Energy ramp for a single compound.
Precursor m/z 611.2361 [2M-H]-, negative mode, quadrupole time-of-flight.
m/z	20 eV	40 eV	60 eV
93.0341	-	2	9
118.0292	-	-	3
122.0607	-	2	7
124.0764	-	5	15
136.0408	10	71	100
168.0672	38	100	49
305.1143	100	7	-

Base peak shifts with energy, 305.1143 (C15H17N2O5-) first, then 136.0408 (C7H6NO2-) at the top of the ramp.
Question: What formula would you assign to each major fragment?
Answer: 305.1143 C15H17N2O5-; 168.0672 C8H10NO3-; 136.0408 C7H6NO2-; 124.0764 C7H10NO-
Question: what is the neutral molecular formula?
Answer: C15H18N2O5
Question: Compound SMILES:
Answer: NC(=O)c1ccc(OCCC(=O)N2CCCC2C(=O)O)cc1
